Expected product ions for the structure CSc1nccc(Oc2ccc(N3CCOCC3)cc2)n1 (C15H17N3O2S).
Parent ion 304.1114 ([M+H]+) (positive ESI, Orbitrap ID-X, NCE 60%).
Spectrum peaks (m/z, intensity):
91.0538	265
105.0568	319	C7H7N+
118.0646	127	C8H8N+
119.0722	124	C8H9N+
125.0149	999
131.0725	121	C9H9N+
132.0803	472	C9H10N+
134.0596	107	C8H8NO+
160.0864	128
174.0241	199	C9H6N2S+
176.0398	118	C9H8N2S+
212.0814	202	C12H10N3O+
